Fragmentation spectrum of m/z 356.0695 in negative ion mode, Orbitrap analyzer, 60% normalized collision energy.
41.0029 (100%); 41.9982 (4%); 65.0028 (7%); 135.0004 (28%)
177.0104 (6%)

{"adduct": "[M-H]-", "formula": "C19H16ClNO4", "fragments": "177.0104 C10H6ClO-, 65.0028 C4HO-, 41.9982 CNO-", "diagnostic_ions": "41.9982 = cyanate", "smiles": "o1c(C(=O)Nc2cc(OC)cc(OC)c2)ccc1-c1ccc(Cl)cc1"}
